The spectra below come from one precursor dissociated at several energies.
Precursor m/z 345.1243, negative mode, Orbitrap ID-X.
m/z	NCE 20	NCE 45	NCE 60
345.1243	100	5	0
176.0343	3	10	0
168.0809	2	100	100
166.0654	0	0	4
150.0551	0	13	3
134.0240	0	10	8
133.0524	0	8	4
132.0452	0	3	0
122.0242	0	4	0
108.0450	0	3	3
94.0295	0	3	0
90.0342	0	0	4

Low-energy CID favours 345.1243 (C21H17N2O3-), whereas high-energy CID favours 168.0809 (C12H10N-).
Precursor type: [M-H]-
Product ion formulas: 168.0809 C12H10N-, 150.0551 C8H8NO2-, 134.0240 C7H4NO2-
Assigned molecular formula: C21H18N2O3
Give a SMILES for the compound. CC(=O)Nc1cccc(OC(=O)N(c2ccccc2)c2ccccc2)c1
Structure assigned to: 3-(acetylamino)phenyl diphenylcarbamate
